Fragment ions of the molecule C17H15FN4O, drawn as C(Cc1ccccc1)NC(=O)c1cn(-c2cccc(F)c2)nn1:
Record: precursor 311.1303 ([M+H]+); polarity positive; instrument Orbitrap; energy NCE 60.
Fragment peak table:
- Abundant (> 30 %): 105.0696 [C8H9+], 162.0350
- Less abundant (5–30 %): 79.0539 [C6H7+], 95.0488, 103.0539 [C8H7+], 109.0445 [C7H6F+], 134.0399, 136.0556
- Low abundance (≤ 5 %): 77.0383 [C6H5+], 107.0290, 164.0507
